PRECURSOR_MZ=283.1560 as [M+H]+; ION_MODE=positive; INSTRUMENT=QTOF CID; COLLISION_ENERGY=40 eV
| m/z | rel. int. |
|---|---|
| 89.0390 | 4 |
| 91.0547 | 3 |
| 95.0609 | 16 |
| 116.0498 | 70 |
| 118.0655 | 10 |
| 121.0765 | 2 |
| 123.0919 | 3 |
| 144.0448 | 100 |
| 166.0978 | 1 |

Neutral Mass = 282.1481
Precursor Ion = C16H19N4O+
Fragments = 144.0448 C9H6NO+, 118.0655 C8H8N+, 116.0498 C8H6N+, 95.0609 C5H7N2+
Formula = C16H18N4O
Rdbe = 10
Groups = amide, benzene ring, indole, pyrazole
Name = N-[3-(1-methyl-1H-pyrazol-4-yl)propyl]-1H-indole-6-carboxamide
Smiles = Cn1cc(CCCNC(=O)c2ccc3cc[nH]c3c2)cn1
